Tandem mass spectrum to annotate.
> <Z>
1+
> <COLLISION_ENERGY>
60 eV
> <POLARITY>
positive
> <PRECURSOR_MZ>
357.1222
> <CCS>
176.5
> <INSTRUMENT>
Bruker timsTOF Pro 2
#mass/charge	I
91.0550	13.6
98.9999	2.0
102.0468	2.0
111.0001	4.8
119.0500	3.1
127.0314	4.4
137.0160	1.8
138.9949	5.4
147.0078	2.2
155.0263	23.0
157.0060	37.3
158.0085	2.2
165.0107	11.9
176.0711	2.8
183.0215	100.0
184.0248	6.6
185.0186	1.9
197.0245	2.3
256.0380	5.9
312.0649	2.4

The [M+H]+ assignment implies a neutral mass of 357.1222 - 1.0073 = 356.1149 Da.
Mass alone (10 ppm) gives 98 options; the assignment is C16H21ClN2O5, error +2.9 ppm, RDBE 7.
Formulas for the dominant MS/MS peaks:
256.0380 C11H11ClNO4+, loss of C5H11NO
183.0215 C9H8ClO2+, loss of C7H14N2O3
165.0107 C9H6ClO+, loss of C7H16N2O4
157.0060 C7H6ClO2+, loss of C9H16N2O3
155.0263 C8H8ClO+, loss of C8H14N2O4
138.9949 C7H4ClO+, loss of C9H18N2O4
127.0314 C7H8Cl+, loss of C9H14N2O5
111.0001 C6H4Cl+, loss of C10H18N2O5
91.0550 C7H7+, loss of C9H15ClN2O5; benzyl/tropylium
Structural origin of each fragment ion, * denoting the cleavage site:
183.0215 *Cc1cc(Cl)c2c(c1)OCCO2
Answer: C16H21ClN2O5, CN(C)CCN(CC(=O)O)C(=O)Cc1cc(Cl)c2c(c1)OCCO2
